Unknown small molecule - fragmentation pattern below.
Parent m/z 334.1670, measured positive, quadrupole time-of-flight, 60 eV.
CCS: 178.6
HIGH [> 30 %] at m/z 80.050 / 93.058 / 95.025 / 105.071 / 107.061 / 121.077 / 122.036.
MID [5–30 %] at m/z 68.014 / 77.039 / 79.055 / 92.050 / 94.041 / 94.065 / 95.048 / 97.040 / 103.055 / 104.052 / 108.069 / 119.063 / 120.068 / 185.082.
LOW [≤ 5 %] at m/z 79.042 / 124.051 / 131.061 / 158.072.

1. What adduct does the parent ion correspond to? [M+H]+
2. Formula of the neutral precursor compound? C19H19N5O
3. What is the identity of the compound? 4-amino-N-(2-phenylethyl)-N-[(pyridin-4-yl)methyl]pyrimidine-5-carboxamide
4. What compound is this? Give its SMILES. Nc1ncncc1C(=O)N(CCc1ccccc1)Cc1ccncc1
